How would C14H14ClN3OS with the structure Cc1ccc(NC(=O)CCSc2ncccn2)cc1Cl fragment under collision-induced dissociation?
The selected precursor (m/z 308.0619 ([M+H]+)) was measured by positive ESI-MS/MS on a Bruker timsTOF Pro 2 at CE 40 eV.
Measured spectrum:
79.0296 6 C4H3N2+
97.0398 5
107.0733 9 C7H9N+
113.0173 100 C4H5N2S+
139.0329 6 C6H7N2S+
140.0267 9 C7H7ClN+
142.0422 20 C7H9ClN+
154.0422 12 C8H9ClN+
160.0761 6 C10H10NO+
168.0219 5
178.0424 6 C10H9ClN+
196.0530 18 C10H11ClNO+
